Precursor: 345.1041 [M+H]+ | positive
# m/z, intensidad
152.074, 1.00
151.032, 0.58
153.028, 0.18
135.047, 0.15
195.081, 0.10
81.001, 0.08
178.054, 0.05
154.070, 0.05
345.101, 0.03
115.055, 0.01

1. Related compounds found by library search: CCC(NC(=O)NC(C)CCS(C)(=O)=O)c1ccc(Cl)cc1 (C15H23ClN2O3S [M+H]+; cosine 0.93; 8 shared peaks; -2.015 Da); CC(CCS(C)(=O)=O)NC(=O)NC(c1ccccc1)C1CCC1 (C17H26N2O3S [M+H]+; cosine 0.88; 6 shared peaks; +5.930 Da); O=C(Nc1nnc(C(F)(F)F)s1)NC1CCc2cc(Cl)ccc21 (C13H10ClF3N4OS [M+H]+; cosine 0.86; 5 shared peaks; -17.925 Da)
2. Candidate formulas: C15H21ClN2O3S (+2.0 ppm), C18H17FN2O2S (-7.7 ppm), C14H18F2N4S2 (+7.9 ppm); 97 CHNOPSFCl formulas within 10 ppm
3. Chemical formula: C15H21ClN2O3S
4. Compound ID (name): 1-(5-chloro-2,3-dihydro-1H-inden-1-yl)-3-(4-methanesulfonylbutan-2-yl)urea
5. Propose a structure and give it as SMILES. CC(CCS(C)(=O)=O)NC(=O)NC1CCc2cc(Cl)ccc21
6. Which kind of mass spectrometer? Bruker timsTOF Pro 2
7. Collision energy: 20 eV
8. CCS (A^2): 175.9
